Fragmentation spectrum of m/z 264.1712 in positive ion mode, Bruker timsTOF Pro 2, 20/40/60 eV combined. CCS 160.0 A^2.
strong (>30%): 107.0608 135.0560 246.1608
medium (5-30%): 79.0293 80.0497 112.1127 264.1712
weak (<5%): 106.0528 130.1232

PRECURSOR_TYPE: [M+H]+. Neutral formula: C14H21N3O2. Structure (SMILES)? O=C(CCc1cnccn1)N1CCCCCC1CO.
